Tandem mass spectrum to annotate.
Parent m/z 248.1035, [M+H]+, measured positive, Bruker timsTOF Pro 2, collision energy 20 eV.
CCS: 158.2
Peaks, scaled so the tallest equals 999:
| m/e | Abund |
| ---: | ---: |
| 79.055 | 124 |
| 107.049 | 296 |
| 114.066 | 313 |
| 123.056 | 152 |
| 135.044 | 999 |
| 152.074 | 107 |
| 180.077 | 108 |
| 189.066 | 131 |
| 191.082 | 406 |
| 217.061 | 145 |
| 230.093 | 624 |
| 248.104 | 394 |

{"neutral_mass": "247.0957", "precursor_ion": "C12H14N3O3+", "fragments": "230.093 C12H12N3O2+; 191.082 C10H11N2O2+; 123.056 C6H7N2O+; 114.066 C4H8N3O+; 107.049 C7H7O+", "neutral_losses": "H2O (water) to 230.093", "formula": "C12H13N3O3", "rdbe": "8", "groups": "amide; furan", "smiles": "CNC(=O)Cc1noc(C2CC2c2ccco2)n1"}
